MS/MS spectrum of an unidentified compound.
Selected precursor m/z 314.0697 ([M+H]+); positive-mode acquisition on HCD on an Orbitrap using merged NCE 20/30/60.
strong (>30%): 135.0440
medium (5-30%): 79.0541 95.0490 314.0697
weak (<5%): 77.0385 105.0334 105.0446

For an [M+H]+ ion, the uncharged species has mass 314.0697 - 1.0073 = 313.0624 Da.
Accurate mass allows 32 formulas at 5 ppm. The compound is C16H12ClN3O2 (+2.0 ppm, 12 rings plus double bonds).
Interpretation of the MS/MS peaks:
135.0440 C8H7O2+, loss of C8H6ClN3; methylenedioxybenzyl or methoxybenzoyl
105.0334 C7H5O+, loss of C9H8ClN3O
95.0490 C6H7O+, loss of C10H6ClN3O
79.0541 C6H7+, loss of C10H6ClN3O2
Assign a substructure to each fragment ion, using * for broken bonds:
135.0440 *Cc1ccc2c(c1)OCO2
The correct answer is MBCQ, C16H12ClN3O2, SMILES O1COc2cc(CNc3ncnc4ccc(Cl)cc34)ccc21.
